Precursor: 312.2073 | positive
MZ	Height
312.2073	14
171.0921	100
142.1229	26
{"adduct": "[M+H]+", "formula": "C19H25N3O", "precursor_ion": "C19H26N3O+", "smiles": "C12(CCCOC1)CCN(Cc1cn[nH]c1-c1cccc(C)c1)C2", "instrument": "Bruker timsTOF Pro 2", "collision_energy": "20 eV", "ccs": "174.6"}
